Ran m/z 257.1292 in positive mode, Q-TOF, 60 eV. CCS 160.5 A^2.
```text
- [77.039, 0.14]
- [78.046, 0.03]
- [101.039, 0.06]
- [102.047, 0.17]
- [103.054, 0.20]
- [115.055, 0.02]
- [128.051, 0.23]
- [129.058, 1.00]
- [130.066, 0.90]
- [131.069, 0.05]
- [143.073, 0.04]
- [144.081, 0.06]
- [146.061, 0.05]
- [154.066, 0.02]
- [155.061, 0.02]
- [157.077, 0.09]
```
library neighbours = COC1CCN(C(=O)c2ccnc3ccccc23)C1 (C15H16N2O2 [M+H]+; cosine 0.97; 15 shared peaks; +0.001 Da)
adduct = [M+H]+
formula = C15H16N2O2
smiles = CC1(O)CCN(C(=O)c2ccnc3ccccc23)C1
